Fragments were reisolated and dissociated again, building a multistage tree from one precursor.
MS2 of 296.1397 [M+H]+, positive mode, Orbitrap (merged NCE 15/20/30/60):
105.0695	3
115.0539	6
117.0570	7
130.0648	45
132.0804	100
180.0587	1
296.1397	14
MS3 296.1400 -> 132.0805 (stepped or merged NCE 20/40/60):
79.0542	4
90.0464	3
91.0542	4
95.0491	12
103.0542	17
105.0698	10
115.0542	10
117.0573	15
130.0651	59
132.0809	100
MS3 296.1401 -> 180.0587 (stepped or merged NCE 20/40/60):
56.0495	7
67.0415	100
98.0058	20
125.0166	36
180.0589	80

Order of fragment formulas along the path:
C17H18N3O2+ -(C8H8N2O2)-> C9H10N+
Formula	C17H17N3O2
Smiles	NC(=O)c1ccc(NC(=O)C2Cc3ccccc3CN2)cc1
